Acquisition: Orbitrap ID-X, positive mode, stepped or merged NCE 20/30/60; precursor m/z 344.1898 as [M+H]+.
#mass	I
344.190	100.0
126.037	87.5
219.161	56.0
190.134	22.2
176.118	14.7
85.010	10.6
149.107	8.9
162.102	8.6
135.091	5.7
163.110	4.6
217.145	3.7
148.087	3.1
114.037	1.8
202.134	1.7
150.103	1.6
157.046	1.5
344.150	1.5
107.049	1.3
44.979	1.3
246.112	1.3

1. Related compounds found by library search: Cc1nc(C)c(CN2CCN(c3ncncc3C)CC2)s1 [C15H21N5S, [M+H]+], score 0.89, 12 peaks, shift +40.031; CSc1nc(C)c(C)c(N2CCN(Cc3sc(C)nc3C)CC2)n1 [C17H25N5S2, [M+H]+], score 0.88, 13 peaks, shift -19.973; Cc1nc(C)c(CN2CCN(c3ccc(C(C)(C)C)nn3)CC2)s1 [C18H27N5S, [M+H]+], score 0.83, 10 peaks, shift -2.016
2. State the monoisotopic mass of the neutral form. 343.1831
3. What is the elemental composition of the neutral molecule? C18H25N5S
4. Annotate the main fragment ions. 219.161 C12H19N4+, 190.134 C11H16N3+, 176.118 C10H14N3+, 162.102 C9H12N3+, 126.037 C6H8NS+
5. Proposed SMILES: C(c1sc(C)nc1C)N1CCN(c2ncnc3c2CCCC3)CC1
